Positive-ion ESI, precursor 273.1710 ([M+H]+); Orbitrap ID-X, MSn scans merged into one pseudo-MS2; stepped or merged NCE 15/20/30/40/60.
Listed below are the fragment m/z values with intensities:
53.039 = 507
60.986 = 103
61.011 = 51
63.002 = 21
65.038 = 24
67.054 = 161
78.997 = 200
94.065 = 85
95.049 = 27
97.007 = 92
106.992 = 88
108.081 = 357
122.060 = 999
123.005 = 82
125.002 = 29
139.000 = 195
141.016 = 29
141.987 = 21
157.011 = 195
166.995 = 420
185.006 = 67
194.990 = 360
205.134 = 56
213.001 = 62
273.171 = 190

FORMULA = C15H20N4O
PRECURSOR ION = C15H21N4O+
FRAGMENTS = 122.060 C7H8NO+, 108.081 C7H10N+, 94.065 C6H8N+, 67.054 C5H7+, 53.039 C4H5+
SMILES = Cc1ccc(C(=O)N2CCC(n3ccnc3)CC2)n1C
